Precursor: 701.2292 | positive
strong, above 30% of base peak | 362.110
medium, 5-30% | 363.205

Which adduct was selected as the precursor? [2M+Na]+. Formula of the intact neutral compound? C16H16F3N3O2. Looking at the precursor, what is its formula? C32H32F6N6NaO4+. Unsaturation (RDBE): 9. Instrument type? Bruker timsTOF Pro 2. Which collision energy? 40 eV. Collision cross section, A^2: 257.0.
